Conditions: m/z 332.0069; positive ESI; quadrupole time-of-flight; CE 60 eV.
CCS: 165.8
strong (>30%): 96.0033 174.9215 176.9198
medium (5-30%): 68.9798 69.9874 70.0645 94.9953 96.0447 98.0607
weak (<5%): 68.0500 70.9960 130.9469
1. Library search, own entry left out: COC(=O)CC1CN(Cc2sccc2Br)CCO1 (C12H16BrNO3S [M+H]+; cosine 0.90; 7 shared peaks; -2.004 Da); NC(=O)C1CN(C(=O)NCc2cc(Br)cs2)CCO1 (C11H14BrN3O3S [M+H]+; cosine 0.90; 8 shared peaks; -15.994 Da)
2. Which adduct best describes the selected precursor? [M+H]+
3. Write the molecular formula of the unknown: C11H14BrN3O2S
4. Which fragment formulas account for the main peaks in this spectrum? 174.9215 C5H4BrS+, 98.0607 C5H8NO+, 96.0033 C5H4S+, 94.9953 C5H3S+, 70.0645 C4H8N+
5. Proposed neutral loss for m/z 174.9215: C6H11N3O2
6. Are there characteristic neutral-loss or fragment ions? 70.0645 = pyrrolinium (proline/pyrrolidine immonium)
7. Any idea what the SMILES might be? NC(=O)C1CCN(C(=O)NCc2cc(Br)cs2)C1
